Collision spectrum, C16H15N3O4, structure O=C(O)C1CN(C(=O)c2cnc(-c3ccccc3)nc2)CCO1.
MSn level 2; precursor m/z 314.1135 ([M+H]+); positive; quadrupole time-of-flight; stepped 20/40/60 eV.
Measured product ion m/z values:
m/z=82.030 i=7 label=C4H4NO+
m/z=104.050 i=10
m/z=128.050 i=5
m/z=142.066 i=6
m/z=155.061 i=7 label=C10H7N2+
m/z=157.076 i=2 label=C10H9N2+
m/z=182.073 i=2 label=C11H8N3+
m/z=183.056 i=30 label=C11H7N2O+
m/z=185.072 i=25 label=C11H9N2O+
m/z=286.120 i=5 label=C15H16N3O3+
m/z=314.114 i=100 label=C16H16N3O4+
